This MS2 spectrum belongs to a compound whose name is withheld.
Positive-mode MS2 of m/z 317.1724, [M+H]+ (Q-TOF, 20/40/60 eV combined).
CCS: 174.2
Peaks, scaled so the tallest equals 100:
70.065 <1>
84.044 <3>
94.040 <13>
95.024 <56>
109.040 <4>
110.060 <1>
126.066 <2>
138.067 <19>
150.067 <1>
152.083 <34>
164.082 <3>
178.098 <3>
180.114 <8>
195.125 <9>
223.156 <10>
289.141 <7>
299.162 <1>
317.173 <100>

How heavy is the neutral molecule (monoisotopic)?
316.1648
What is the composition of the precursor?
C15H21N6O2+
MS2 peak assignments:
152.083 C7H10N3O+, 138.067 C6H8N3O+, 95.024 C4H3N2O+
How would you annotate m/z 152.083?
C7H10N3O+
If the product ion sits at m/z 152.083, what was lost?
C8H11N3O
Write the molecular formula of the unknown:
C15H20N6O2
How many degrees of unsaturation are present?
9
Functional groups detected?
amide, piperazine, pyrazole, pyrimidine
Resolved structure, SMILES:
CCOc1cc(C)nc(N2CCN(C(=O)c3cc[nH]n3)CC2)n1
